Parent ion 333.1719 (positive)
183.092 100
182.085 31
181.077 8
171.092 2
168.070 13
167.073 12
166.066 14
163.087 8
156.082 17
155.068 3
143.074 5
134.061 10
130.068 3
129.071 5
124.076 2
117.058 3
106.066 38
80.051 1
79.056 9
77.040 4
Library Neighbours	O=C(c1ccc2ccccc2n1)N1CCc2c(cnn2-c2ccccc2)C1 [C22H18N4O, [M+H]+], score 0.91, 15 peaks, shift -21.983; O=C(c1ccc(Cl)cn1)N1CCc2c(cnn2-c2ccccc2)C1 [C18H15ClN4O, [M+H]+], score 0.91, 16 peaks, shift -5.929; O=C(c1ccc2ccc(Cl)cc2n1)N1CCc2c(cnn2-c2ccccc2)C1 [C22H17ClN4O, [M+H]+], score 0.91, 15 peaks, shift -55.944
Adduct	[M+H]+
Neutral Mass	332.1637
Formula	C20H20N4O
Fragments	183.092 C12H11N2+; 182.085 C12H10N2+; 168.070 C11H8N2+; 167.073 C12H9N+; 166.066 C12H8N+; 156.082 C11H10N+; 134.061 C8H8NO+; 106.066 C7H8N+
Rdbe	13
Name	2-ethyl-6-{1-phenyl-1H,4H,5H,6H,7H-pyrazolo[4,3-c]pyridine-5-carbonyl}pyridine
Smiles	CCc1cccc(C(=O)N2CCc3c(cnn3-c3ccccc3)C2)n1
Instrument	Bruker timsTOF Pro 2
Collision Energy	40 eV
Ccs	188.0
